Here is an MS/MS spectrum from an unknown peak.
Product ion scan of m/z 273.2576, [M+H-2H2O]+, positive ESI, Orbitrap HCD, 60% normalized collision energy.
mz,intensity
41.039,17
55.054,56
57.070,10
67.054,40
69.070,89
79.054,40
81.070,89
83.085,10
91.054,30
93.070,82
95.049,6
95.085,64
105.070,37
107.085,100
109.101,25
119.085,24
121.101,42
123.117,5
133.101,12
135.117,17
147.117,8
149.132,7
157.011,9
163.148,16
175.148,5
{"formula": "C20H36O2", "rdbe": "3", "class": "Prenol lipids / Diterpenoids", "name": "Sclareol", "smiles": "C=CC(C)(O)CCC1C(C)(O)CCC2C(C)(C)CCCC21C"}
